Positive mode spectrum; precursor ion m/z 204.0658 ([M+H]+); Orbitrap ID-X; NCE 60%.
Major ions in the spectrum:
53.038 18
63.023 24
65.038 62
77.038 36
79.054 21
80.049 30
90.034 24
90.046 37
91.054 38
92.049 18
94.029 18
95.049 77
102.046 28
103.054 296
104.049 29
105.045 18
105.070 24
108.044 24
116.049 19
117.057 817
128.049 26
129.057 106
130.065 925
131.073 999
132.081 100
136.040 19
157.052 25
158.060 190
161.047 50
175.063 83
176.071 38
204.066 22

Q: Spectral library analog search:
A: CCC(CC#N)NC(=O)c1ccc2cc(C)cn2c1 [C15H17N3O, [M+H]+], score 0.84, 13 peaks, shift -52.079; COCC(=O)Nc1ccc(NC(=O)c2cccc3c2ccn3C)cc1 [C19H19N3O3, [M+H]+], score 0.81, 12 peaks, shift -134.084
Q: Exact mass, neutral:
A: 203.0582
Q: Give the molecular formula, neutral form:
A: C11H9NO3
Q: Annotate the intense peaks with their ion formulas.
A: 158.060 C10H8NO+, 131.073 C9H9N+, 130.065 C9H8N+, 129.057 C9H7N+, 117.057 C8H7N+
Q: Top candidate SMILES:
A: Cc1nc(-c2ccco2)ccc1C(=O)O
